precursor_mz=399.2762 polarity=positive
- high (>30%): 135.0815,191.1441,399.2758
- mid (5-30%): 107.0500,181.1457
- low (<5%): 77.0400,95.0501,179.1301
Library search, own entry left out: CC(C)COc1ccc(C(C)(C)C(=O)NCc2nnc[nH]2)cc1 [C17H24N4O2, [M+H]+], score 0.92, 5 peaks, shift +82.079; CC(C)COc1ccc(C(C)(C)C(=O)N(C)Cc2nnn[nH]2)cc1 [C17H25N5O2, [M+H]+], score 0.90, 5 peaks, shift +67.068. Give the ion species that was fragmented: [M+H]+. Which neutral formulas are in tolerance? C20H35FN4O3 (-1.0 ppm), C23H34N4O2 (+1.9 ppm), C20H35F5N2 (-7.8 ppm); 38 CHNOPSFCl formulas within 10 ppm. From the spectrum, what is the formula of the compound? C23H34N4O2. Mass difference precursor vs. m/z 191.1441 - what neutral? C10H16N4O. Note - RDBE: 9. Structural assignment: CCc1nc(C2CCN(C(=O)C(C)(C)c3ccc(OCC(C)C)cc3)CC2)n[nH]1. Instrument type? Bruker timsTOF Pro 2. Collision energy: 20/40/60 eV combined. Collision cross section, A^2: 203.9.
